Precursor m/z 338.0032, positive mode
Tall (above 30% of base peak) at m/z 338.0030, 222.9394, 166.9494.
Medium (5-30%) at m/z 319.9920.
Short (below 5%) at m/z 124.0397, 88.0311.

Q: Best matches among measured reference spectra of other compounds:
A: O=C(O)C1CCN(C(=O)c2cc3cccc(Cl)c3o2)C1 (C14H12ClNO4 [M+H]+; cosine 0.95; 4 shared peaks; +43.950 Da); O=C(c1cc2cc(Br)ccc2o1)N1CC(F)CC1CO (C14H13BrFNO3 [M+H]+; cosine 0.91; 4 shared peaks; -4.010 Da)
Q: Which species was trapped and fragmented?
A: [M+H]+
Q: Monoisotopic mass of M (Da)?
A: 336.9950
Q: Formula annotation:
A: C14H12BrNO4
Q: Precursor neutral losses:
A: H2O (water) to 319.9920
Q: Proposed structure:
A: C1CN(C(=O)c2cc3cccc(Br)c3o2)CC1C(=O)O
Q: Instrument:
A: Bruker timsTOF Pro 2
Q: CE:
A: stepped 20/40/60 eV
Q: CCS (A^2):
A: 232.7
